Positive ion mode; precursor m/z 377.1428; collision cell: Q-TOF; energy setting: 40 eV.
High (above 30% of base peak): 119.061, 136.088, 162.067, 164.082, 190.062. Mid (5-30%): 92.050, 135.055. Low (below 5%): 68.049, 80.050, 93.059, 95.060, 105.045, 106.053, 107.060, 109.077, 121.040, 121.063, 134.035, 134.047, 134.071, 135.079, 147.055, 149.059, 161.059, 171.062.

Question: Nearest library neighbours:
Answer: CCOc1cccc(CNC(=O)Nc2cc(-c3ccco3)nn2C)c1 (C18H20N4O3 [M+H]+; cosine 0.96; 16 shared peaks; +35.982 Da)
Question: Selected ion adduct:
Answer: [M+H]+
Question: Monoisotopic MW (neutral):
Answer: 376.1347
Question: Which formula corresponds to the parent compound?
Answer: C18H18F2N4O3
Question: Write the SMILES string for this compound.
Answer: Cn1nc(-c2ccco2)cc1NC(=O)NCc1cccc(OCC(F)F)c1
Question: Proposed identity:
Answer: 1-{[3-(2,2-difluoroethoxy)phenyl]methyl}-3-[3-(furan-2-yl)-1-methyl-1H-pyrazol-5-yl]urea
